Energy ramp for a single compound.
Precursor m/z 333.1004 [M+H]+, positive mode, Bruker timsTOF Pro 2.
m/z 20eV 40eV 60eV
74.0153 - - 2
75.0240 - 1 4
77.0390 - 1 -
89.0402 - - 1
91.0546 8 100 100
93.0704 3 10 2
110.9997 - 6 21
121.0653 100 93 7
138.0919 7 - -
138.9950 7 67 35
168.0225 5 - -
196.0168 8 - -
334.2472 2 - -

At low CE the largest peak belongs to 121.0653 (C8H9O+); by high CE, 91.0546 (C7H7+) is largest.
Identify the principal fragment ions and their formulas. 138.9950 C7H4ClO+, 121.0653 C8H9O+, 110.9997 C6H4Cl+, 91.0546 C7H7+
Composition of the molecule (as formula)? C17H17ClN2O3
Elucidated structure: O=C(CNC(=O)c1ccccc1Cl)NCc1ccccc1OC
